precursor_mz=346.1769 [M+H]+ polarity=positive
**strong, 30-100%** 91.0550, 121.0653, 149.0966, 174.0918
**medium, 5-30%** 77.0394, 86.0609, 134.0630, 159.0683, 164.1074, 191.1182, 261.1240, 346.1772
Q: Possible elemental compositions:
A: C12H29Cl2N5O2 (-0.6 ppm), C10H25ClFN7O3 (+1.4 ppm), C18H23N3O4 (+2.2 ppm); 47 CHNOPSFCl formulas within 10 ppm
Q: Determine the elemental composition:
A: C18H23N3O4
Q: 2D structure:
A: COc1ccccc1C(C)(C)c1noc(C2CN(C(C)=O)CCO2)n1
Q: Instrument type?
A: Bruker timsTOF Pro 2
Q: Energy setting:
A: stepped 20/40/60 eV
Q: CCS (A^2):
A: 172.5
